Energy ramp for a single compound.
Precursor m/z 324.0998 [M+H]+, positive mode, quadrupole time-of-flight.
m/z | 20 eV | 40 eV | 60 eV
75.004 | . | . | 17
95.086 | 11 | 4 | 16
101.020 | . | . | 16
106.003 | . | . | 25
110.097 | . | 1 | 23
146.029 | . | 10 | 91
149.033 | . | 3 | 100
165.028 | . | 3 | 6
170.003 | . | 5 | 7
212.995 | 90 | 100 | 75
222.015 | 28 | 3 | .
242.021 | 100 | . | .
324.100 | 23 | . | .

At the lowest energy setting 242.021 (C6H7F3N3O2S+) is the base peak; at the highest, 149.033 (C5H4F3N2+) is.
Main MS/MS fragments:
242.021 C6H7F3N3O2S+, 212.995 C5H4F3N2O2S+, 149.033 C5H4F3N2+, 110.097 C7H12N+, 95.086 C7H11+
What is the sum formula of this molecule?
C12H16F3N3O2S
What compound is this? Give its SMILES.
Cn1cc(S(=O)(=O)N2CCC3(CCC3)C2)c(C(F)(F)F)n1
What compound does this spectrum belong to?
6-{[1-methyl-3-(trifluoromethyl)-1H-pyrazol-4-yl]sulfonyl}-6-azaspiro[3.4]octane
